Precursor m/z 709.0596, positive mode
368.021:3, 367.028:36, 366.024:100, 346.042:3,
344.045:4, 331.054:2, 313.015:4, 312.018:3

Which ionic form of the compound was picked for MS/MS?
[2M+Na]+
Give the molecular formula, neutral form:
C14H14FNO4S2
List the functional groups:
ester; methoxy; aniline nitrogen; sulfonamide; benzene ring; thiophene; aryl fluoride
Predicted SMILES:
COC(=O)c1scc(C)c1S(=O)(=O)Nc1ccc(C)cc1F
Instrument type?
Bruker timsTOF Pro 2
Which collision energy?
stepped 20/40/60 eV
Collision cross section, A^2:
238.3
